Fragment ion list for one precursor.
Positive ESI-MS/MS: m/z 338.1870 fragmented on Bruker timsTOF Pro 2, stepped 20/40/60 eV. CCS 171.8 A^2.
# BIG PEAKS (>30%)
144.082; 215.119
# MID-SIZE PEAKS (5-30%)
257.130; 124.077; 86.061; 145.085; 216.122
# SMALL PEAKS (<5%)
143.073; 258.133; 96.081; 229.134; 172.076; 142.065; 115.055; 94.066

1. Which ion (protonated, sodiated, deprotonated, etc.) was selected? [M+H]+
2. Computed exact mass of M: 337.1790
3. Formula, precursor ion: C20H24N3O2+
4. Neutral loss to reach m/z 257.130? C5H7N
5. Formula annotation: C20H23N3O2
6. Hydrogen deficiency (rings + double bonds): 11
7. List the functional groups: amide; benzene ring; indole; morpholine
8. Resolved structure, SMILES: Cc1cccc2c(CC(=O)N3CCOCC3c3cccn3C)c[nH]c12
9. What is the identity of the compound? 2-(7-methyl-1H-indol-3-yl)-1-[3-(1-methyl-1H-pyrrol-2-yl)morpholin-4-yl]ethan-1-one
